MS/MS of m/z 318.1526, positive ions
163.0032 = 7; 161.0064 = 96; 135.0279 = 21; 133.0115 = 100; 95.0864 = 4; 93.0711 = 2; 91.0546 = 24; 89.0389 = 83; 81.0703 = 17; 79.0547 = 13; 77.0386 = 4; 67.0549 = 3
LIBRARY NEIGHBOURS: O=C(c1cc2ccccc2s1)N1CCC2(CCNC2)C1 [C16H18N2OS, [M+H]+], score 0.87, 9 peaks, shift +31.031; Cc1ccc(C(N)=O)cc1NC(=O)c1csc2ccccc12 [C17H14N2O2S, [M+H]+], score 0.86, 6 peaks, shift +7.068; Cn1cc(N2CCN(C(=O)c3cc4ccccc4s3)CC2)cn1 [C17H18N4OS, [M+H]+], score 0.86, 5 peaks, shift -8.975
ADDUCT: [M+H]+
CANDIDATE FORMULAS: C16H17F2N5 (+0.4 ppm), C18H23NO2S (+1.2 ppm), C15H21F2NO4 (+4.6 ppm), C11H20FN7OS (+6.0 ppm); 36 CHNOPSFCl formulas within 10 ppm
FORMULA: C18H23NO2S
DIAGNOSTIC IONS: 77.0386 = phenyl
SMILES: CC(CCO)C1(CNC(=O)c2csc3ccccc23)CCC1
INSTRUMENT: Bruker timsTOF Pro 2
COLLISION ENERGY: 60 eV
CCS: 173.2
